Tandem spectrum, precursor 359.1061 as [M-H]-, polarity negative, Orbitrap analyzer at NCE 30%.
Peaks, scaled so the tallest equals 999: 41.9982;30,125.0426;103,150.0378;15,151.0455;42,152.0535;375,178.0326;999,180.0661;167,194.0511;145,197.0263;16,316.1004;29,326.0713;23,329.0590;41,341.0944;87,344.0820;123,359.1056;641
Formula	C18H20N2O4S
Precursor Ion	C18H19N2O4S-
Diagnostic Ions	41.9982 = cyanate
Smiles	COc1ccc(C(=O)Nc2sc3c(c2C(N)=O)CCCC3)cc1OC
